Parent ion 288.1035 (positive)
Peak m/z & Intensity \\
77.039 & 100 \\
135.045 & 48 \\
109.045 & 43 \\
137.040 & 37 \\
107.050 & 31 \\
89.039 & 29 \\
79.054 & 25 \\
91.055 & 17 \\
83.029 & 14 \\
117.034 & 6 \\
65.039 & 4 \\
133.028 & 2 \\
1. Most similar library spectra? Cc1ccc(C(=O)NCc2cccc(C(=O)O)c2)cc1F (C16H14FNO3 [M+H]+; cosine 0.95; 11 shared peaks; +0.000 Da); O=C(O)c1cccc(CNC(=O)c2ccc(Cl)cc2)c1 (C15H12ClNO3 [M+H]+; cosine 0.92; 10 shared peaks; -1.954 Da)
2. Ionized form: [M+H]+
3. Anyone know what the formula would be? C16H14FNO3
4. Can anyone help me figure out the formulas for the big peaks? 137.040 C8H6FO+; 109.045 C7H6F+; 89.039 C7H5+; 79.054 C6H7+; 77.039 C6H5+
5. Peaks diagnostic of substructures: 109.045 = fluorobenzyl, 77.039 = phenyl
6. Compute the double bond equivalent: 10
7. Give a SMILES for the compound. C(NC(=O)c1cc(C)ccc1F)c1cccc(C(=O)O)c1
8. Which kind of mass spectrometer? Bruker timsTOF Pro 2
9. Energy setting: 60 eV
10. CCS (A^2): 167.6
